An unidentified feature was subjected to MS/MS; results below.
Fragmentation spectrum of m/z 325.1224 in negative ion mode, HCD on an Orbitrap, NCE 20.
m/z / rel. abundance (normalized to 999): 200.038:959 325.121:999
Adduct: [M-H]-
Formula: C15H22N2O4S
Groups: alcohol; sulfonamide; urea; benzene ring
Name: Hydroxyhexamide
Smiles: CC(O)c1ccc(S(=O)(=O)NC(=O)NC2CCCCC2)cc1
